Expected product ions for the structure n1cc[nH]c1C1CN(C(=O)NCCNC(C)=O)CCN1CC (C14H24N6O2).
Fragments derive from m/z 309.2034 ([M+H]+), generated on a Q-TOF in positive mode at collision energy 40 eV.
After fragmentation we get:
* 113.108   999
* 87.055   476
* 84.068   192
* 111.092   137
* 84.081   113
* 83.060   33
* 99.092   31
* 129.066   27
* 69.045   25
Collision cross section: 169.7
